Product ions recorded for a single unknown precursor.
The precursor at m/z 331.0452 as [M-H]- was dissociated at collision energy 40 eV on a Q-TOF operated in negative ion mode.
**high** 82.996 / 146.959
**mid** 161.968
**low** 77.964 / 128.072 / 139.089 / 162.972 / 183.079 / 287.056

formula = C12H16N2O5S2
groups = carboxylic acid; amide; sulfonamide; piperidine; thiophene
smiles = C1CN(C(=O)CNS(=O)(=O)c2cccs2)CCC1C(=O)O
name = 1-[2-(thiophene-2-sulfonamido)acetyl]piperidine-4-carboxylic acid
